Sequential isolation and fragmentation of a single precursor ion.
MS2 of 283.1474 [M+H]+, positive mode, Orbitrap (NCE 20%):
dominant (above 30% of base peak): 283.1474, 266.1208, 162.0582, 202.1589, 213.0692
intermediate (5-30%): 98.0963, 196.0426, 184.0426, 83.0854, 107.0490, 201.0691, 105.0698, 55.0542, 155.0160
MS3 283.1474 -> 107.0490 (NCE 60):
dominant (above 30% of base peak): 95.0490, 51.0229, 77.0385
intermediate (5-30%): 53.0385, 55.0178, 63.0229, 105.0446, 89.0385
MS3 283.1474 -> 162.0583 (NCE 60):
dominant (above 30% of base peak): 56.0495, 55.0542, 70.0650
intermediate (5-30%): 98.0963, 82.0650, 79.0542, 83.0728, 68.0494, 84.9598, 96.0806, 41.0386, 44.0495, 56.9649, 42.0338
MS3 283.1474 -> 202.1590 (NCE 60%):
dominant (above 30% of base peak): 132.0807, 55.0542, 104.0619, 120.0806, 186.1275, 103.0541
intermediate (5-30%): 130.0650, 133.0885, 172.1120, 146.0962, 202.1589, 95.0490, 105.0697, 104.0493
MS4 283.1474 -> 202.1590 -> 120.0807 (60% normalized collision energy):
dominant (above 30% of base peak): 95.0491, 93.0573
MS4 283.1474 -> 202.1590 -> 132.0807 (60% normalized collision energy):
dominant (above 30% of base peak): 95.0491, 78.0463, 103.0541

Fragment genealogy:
C14H23N2O2S+ -(C8H11N)-> C6H12NO2S+
Question: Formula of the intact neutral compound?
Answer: C14H22N2O2S
Question: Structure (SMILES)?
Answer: CC1CCCCN1S(=O)(=O)c1ccc(CCN)cc1
